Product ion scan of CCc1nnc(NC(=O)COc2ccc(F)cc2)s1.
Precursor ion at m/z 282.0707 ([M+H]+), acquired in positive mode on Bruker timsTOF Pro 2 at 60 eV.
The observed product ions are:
strong (>30%): 70.053 73.011 75.023 95.029 129.036
medium (5-30%): 75.001 77.039 84.985 97.045 113.017 128.028 142.044
weak (<5%): 72.003 85.970 86.006 88.021 96.056 123.035 131.032
